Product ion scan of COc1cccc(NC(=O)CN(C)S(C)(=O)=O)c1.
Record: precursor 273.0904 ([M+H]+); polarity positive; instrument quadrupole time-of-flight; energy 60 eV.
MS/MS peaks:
mz:77.038 int:95 [C6H5+]
mz:78.985 int:100 [CH3O2S+]
mz:92.026 int:17 [C6H4O+]
mz:92.049 int:35 [C6H6N+]
mz:93.057 int:85
mz:106.065 int:46 [C7H8N+]
mz:124.077 int:29 [C7H10NO+]
mz:136.039 int:29 [C7H6NO2+]
CCS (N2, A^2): 159.2
